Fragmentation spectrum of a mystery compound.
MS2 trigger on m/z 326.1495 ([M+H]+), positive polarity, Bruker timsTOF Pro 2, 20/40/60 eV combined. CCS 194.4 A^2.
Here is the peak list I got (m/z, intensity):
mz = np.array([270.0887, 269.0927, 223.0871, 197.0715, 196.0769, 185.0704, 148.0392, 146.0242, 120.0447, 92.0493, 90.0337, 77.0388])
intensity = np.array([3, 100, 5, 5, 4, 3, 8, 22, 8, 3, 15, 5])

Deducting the [M+H]+ adduct from the precursor gives 326.1495 - 1.0073 = 325.1422 Da.
Formula: C18H19N3O3, -1.3 ppm, RDBE 11 (one of 39 candidates at 10 ppm).
Candidate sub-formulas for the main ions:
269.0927 C15H13N2O3+, loss of C3H7N
223.0871 C14H11N2O+, loss of C4H9NO2
148.0392 C8H6NO2+, loss of C10H14N2O
146.0242 C8H4NO2+, loss of C10H16N2O
120.0447 C7H6NO+, loss of C11H14N2O2
90.0337 C6H4N+, loss of C12H16N2O3
77.0388 C6H5+, loss of C12H15N3O3; phenyl
Substructures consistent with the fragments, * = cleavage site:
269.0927 *C(=O)c1ccccc1NC(=O)c1noc2c1CCCC2
148.0392 *C(=O)c1noc2c1CCCC2
146.0242 *C(=O)Nc1ccccc1C(*)=O
120.0447 *c1noc2c1CCCC2
We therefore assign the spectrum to O=C(NC1CC1)c1ccccc1NC(=O)c1noc2c1CCCC2, a compound of formula C18H19N3O3.
